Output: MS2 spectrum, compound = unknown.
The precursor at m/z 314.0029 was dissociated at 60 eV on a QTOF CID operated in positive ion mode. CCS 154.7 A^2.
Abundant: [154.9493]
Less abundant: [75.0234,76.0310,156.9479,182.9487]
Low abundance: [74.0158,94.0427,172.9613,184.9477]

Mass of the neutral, [M+H]+ basis: 314.0029 - 1.0073 = 312.9956 Da
Allowing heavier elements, C12H12BrNO4 fits at +2.1 ppm (RDBE 7).
Peak-by-peak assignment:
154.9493 C6H4Br+, loss of C6H9NO4
76.0310 C6H4+, loss of C6H9BrNO4
75.0234 C6H3+, loss of C6H10BrNO4
These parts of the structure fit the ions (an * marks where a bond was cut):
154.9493 *c1ccccc1Br
76.0310 *c1ccccc1*
75.0234 *c1ccccc1*
What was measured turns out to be O=C(O)C1COCCN1C(=O)c1ccccc1Br, i.e. C12H12BrNO4.
